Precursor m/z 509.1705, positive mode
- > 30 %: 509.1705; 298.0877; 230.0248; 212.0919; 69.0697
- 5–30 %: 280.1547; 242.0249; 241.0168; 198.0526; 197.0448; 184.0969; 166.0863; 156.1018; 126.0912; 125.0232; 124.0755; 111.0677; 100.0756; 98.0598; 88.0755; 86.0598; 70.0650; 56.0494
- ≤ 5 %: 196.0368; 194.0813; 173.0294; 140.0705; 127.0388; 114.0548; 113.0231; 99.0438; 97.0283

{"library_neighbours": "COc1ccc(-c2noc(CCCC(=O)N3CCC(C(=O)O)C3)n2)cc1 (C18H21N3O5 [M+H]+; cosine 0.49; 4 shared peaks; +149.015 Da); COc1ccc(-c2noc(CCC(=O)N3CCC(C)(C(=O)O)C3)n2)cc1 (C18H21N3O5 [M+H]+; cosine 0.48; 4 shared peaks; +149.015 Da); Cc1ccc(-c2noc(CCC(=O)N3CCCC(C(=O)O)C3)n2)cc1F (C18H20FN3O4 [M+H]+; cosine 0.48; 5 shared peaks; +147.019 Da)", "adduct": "[M+H]+", "neutral_mass": "508.1644", "candidate_formulas": "C22H34ClFN2O4S2 (-0.1 ppm), C36H22F2O (-1.3 ppm), C25H27F3N2O4S (-2.2 ppm), C28H23F3N2O4 (+4.4 ppm); 215 CHNOPSFCl formulas within 5 ppm", "formula": "C25H27F3N2O4S", "groups": "tertiary amine; thioether; benzene ring; pyridine; morpholine; trifluoromethyl", "smiles": "O=c1cc(CN2CCOCC2)occ1OCCCCCSc1ccnc2cc(C(F)(F)F)ccc12", "instrument": "Orbitrap ID-X, MSn scans merged into one pseudo-MS2", "collision_energy": "stepped or merged NCE 20/40/45/60"}
